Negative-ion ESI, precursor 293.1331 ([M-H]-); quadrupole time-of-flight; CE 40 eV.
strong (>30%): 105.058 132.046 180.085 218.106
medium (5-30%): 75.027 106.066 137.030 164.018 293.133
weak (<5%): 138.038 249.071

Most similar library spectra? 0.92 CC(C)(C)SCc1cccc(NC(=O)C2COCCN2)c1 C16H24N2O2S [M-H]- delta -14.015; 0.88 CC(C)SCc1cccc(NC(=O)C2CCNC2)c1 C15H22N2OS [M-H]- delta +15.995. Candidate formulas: C15H22N2O2S (+0.6 ppm), C8H22N8S2 (-1.7 ppm), C10H17F3N6O (-4.1 ppm); 26 CHNOPSFCl formulas within 10 ppm. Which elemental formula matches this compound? C15H22N2O2S. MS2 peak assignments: 218.106 C12H14N2O2-, 180.085 C10H14NS-, 164.018 C8H6NOS-, 137.030 C7H7NS-, 132.046 C8H6NO-, 106.066 C7H8N-, 105.058 C7H7N-, 75.027 C3H7S-. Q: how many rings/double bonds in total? 6. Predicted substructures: amide, secondary amine, thioether, benzene ring, morpholine. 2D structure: CC(C)SCc1cccc(NC(=O)C2COCCN2)c1.
